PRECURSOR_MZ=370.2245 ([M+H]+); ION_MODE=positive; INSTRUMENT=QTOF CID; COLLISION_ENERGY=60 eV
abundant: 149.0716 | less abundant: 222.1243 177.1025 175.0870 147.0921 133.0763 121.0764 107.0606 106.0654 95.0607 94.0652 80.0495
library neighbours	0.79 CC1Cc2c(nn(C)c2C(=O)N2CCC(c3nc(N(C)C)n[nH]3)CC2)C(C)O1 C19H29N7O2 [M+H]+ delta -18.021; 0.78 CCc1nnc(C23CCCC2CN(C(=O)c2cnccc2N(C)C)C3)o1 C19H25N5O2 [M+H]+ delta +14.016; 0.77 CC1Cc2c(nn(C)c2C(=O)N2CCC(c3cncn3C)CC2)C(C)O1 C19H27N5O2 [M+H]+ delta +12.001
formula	C20H27N5O2
smiles	CC1Cc2c(nn(C)c2C(=O)N2CCc3c(ncn3C3CCC3)C2)C(C)O1
